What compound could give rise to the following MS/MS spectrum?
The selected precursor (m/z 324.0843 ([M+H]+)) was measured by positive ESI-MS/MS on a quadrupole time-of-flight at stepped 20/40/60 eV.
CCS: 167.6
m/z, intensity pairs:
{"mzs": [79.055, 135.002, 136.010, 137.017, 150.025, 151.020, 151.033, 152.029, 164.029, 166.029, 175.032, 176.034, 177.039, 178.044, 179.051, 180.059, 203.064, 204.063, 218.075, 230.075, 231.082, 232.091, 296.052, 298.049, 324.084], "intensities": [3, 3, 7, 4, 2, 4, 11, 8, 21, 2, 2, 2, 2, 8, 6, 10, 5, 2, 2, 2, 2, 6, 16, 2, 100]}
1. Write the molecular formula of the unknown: C14H17N3O2S2
2. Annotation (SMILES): O=S1(=O)CCN(c2ncnc3ccsc23)CCC12CCC2
